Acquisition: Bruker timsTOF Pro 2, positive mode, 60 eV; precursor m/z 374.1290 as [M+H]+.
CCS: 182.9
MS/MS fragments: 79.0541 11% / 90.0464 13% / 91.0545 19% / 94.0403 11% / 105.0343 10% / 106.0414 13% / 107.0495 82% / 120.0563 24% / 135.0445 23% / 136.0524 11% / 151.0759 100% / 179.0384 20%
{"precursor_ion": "C17H20N5O3S+", "fragments": "151.0759 C9H11O2+, 135.0445 C8H7O2+, 107.0495 C7H7O+", "diagnostic_ions": "107.0495 = hydroxybenzyl; 91.0545 = benzyl/tropylium", "formula": "C17H19N5O3S", "rdbe": "11", "smiles": "COc1ccc(CNC(=O)C(C)Sc2ncc(C#N)c(N)n2)cc1OC"}
